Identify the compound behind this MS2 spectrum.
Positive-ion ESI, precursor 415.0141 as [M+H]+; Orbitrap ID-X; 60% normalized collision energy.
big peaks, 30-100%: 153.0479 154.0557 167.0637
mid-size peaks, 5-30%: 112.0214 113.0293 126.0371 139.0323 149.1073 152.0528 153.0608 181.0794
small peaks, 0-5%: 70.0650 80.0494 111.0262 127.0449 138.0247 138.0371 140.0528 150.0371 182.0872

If [M+H]+ is correct, the neutral compound is 415.0141 - 1.0073 = 414.0068 Da.
The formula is C16H19BrN2O2S2 (-0.7 ppm, RDBE 8).
How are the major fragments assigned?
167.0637 C8H11N2S+, loss of C8H9BrO2S
154.0557 C7H10N2S+, loss of C9H10BrO2S
153.0608 C8H11NS+, loss of C8H9BrNO2S
153.0479 C7H9N2S+, loss of C9H11BrO2S
152.0528 C8H10NS+, loss of C8H10BrNO2S
139.0323 C6H7N2S+, loss of C10H13BrO2S
126.0371 C6H8NS+, loss of C10H12BrNO2S
For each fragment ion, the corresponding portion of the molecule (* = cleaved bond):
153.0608 *C1CCCc2nc(C)sc21
152.0528 *C1CCCc2nc(C)sc21
126.0371 *CCc1nc(C)sc1*
Answer: C16H19BrN2O2S2, Cc1ccc(Br)c(S(=O)(=O)N(C)C2CCCc3nc(C)sc32)c1
Stereochemistry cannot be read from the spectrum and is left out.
